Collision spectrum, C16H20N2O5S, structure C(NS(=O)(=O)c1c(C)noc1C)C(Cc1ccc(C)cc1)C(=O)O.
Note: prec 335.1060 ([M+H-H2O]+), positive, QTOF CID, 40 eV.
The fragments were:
#mass/charge	abundance	Annotation
91.0547	15	C7H7+
98.0605	21	C5H8NO+
105.0697	18	C8H9+
117.0704	14	C9H9+
117.9969	48	C3H4NO2S+
131.0861	93	C10H11+
135.0447	27
145.0652	43	C10H9O+
147.0800	40	C10H11O+
157.0659	21	C11H9O+
159.0812	100	C11H11O+
160.0071	71	C5H6NO3S+
Collision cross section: 176.7
